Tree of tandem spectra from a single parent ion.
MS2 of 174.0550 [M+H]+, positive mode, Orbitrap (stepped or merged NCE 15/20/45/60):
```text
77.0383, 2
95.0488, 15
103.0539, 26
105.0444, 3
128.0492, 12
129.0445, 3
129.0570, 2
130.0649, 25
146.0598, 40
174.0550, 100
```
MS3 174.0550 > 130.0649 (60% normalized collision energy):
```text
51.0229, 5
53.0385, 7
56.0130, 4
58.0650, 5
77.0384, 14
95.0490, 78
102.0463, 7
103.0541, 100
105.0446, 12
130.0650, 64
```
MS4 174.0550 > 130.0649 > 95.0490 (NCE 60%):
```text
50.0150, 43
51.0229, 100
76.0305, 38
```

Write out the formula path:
C10H8NO2+ -(CO2)-> C9H8N+
Question: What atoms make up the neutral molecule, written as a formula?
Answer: C10H7NO2
Question: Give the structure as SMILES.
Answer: O=C(O)c1cncc2ccccc12
Question: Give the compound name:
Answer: Isoquinoline-4-carboxylic acid
